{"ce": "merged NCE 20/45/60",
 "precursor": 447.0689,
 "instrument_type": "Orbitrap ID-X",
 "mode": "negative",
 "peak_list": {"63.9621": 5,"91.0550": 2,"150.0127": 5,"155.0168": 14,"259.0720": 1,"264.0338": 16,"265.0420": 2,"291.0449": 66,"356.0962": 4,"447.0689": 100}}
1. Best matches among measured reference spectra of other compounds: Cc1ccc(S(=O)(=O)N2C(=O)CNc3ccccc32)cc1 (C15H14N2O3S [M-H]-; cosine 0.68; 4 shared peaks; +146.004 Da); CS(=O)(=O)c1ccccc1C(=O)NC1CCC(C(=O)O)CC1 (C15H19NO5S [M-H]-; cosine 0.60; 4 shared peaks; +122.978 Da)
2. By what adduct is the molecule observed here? [M-H]-
3. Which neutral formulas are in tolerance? C14H20Cl2F6N2O3 (+1.5 ppm), C15H12F4N6O6 (+1.6 ppm), C21H16N6O2S2 (-3.2 ppm); 195 CHNOPSFCl formulas within 5 ppm
4. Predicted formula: C21H16N6O2S2
5. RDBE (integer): 17
6. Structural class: Benzenoids > Benzene and substituted derivatives > Toluenes
7. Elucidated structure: Cc1ccc(S(=O)(=O)Nc2nc3ccccc3nc2Nc2ccc3nsnc3c2)cc1
